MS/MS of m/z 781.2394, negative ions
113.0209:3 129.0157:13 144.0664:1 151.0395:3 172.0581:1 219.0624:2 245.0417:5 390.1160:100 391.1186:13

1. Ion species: [2M-H]-
2. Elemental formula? C20H19F2NO5
3. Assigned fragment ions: 390.1160 C20H18F2NO5-, 129.0157 C6H3F2O-, 113.0209 C6H3F2-
4. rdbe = 11
5. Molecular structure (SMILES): O=C(O)CC1CN(C(=O)C(Oc2ccc(F)c(F)c2)c2ccccc2)CCO1
6. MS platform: Bruker timsTOF Pro 2
7. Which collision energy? 20/40/60 eV combined
8. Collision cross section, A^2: 264.2
